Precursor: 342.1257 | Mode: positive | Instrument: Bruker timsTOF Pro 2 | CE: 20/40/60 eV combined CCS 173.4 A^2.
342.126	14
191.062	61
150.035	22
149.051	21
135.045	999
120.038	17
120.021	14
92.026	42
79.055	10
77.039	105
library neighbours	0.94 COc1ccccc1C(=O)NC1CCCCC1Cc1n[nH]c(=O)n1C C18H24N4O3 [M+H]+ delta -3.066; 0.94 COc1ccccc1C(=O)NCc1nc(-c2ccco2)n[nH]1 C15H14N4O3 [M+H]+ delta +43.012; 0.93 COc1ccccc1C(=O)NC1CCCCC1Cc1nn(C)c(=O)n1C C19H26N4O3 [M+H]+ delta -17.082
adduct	[M+H]+
candidate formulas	C18H16FN3O3 (+2.5 ppm), C15H20ClF4NO (+4.3 ppm), C13H16F5N3O2 (+6.3 ppm), C13H19N5O4S (+7.8 ppm); 64 CHNOPSFCl formulas within 10 ppm
formula	C18H16FN3O3
precursor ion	C18H17FN3O3+
groups	amide, methoxy, benzene ring, aryl fluoride
smiles	COc1ccccc1C(=O)NC(c1noc(C)n1)c1ccccc1F
